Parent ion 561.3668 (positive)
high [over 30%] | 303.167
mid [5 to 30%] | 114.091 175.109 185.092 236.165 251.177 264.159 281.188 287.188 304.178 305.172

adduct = [2M+H]+
formula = C15H24N2O3
groups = amide; methoxy; pyrrolidine
smiles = COCC1(C(N)=O)CCCN1C(=O)CC1=CCCCC1
instrument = Bruker timsTOF Pro 2
collision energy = 20/40/60 eV combined
